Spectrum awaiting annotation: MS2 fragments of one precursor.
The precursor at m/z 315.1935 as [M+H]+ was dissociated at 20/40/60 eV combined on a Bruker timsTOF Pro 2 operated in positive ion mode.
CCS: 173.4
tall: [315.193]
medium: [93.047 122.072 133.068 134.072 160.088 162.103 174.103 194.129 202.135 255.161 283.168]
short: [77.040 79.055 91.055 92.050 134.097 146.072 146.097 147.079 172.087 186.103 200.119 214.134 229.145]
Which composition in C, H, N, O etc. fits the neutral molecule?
C16H22N6O
List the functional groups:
methoxy; aniline nitrogen; pyrrolidine
Which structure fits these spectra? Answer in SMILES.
COCc1n[nH]c(C2CN(c3nccnc3C)CC2C2CC2)n1
